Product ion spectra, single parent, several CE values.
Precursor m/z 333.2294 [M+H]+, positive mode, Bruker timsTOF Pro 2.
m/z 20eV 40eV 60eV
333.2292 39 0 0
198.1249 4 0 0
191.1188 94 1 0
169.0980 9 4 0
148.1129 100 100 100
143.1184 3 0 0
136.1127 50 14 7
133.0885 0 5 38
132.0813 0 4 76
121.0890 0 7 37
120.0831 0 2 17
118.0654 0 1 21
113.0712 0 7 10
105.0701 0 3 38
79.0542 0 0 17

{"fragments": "191.1188 C11H15N2O+; 148.1129 C10H14N+; 136.1127 C9H14N+; 132.0813 C9H10N+; 121.0890 C8H11N+; 120.0831 C8H10N+; 118.0654 C8H8N+; 113.0712 C5H9N2O+", "formula": "C18H28N4O2", "smiles": "CCC(=O)N1CCC(NC(=O)NCc2ccc(C)cc2N(C)C)C1"}
